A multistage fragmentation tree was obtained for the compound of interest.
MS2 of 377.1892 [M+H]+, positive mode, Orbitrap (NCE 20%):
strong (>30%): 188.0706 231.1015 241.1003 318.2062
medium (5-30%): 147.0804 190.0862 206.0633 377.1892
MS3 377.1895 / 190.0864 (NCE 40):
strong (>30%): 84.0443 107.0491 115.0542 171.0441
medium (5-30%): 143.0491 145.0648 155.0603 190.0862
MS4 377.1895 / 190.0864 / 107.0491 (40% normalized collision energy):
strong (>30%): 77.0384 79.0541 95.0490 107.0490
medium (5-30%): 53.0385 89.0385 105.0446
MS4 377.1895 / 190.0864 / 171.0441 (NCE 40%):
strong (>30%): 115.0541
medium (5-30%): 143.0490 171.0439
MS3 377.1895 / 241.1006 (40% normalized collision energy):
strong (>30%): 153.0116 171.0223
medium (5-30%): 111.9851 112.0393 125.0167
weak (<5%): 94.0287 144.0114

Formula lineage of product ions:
C20H29N2O3S+, minus C9H12O gives C11H17N2O2S+
{"formula": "C20H28N2O3S", "name": "pentyl 6-methyl-4-[2-(propyloxy)phenyl]-2-thioxo-1,2,3,4-tetrahydropyrimidine-5-carboxylate", "smiles": "CCCCCOC(=O)C1=C(C)NC(=S)NC1c1ccccc1OCCC"}
